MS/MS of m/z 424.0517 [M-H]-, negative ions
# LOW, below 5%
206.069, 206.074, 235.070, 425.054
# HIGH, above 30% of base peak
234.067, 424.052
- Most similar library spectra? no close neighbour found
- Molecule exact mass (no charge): 425.0601
- From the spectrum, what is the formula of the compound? C21H16ClN3O3S
- 2D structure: CS(=O)(=O)c1ccc(Cl)c(C(=O)Nc2ccc(-c3nc4ccccc4[nH]3)cc2)c1
- MS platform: Bruker timsTOF Pro 2
- Energy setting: 20/40/60 eV combined
- Collision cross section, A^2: 273.2
